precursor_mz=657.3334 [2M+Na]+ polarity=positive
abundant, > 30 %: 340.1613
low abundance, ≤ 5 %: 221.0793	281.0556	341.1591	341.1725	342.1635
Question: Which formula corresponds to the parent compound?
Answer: C15H22F3N3O
Question: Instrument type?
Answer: Bruker timsTOF Pro 2
Question: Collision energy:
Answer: 60 eV
Question: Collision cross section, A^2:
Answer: 238.7
